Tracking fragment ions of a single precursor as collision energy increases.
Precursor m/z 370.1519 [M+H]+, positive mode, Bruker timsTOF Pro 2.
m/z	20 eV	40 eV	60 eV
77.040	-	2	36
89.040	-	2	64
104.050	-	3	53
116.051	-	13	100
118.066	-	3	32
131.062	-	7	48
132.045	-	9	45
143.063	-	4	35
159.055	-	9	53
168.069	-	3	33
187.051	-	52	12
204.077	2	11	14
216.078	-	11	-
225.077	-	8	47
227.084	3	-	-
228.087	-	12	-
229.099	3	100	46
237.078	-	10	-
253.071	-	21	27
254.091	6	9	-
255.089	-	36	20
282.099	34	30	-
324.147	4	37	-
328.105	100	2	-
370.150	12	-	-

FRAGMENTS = 328.105 C15H14N5O4+, 324.147 C17H18N5O2+, 282.099 C14H12N5O2+, 255.089 C13H11N4O2+, 229.099 C13H13N2O2+, 216.078 C11H10N3O2+, 204.077 C10H10N3O2+, 187.051 C10H7N2O2+
FORMULA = C18H19N5O4
SMILES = c1nn(CC(=O)O)cc1NC(=O)c1cc(C2CC2)nc2onc(C(C)C)c12
